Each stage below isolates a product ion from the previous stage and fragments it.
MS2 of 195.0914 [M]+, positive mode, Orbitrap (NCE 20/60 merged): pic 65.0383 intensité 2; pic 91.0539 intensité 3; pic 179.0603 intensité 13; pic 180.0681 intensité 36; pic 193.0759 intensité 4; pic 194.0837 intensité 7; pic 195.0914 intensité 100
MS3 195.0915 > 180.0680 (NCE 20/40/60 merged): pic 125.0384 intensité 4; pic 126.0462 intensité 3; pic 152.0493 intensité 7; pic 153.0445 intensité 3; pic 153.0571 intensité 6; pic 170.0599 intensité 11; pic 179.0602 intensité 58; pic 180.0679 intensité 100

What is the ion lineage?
C13H11N2+ -(CH3)-> C12H8N2+
MolecularFormula:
C13H11N2+
Any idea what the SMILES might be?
C[n+]1c2ccccc2nc2ccccc21
Compound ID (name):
5-methylphenazin-5-ium
